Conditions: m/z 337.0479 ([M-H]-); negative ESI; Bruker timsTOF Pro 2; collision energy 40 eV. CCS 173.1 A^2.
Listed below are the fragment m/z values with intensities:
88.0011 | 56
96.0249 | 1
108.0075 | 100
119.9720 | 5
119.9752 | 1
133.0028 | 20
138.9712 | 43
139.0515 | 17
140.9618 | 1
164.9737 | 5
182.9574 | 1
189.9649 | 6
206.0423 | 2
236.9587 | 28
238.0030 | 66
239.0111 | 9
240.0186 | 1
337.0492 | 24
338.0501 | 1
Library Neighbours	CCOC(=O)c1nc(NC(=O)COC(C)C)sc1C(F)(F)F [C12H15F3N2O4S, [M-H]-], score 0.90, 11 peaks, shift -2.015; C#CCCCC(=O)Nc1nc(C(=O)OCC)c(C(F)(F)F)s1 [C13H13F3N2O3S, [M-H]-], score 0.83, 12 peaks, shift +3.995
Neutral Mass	338.0548
Candidate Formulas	C14H11FN2O7 (+0.4 ppm), C12H13F3N2O4S (+1.1 ppm), C15H12F2N2O3S (+4.5 ppm), C12H17Cl2FN4S (+5.0 ppm); 122 CHNOPSFCl formulas within 10 ppm
Formula	C12H13F3N2O4S
Smiles	CCOC(=O)c1nc(NC(=O)C2CCCO2)sc1C(F)(F)F
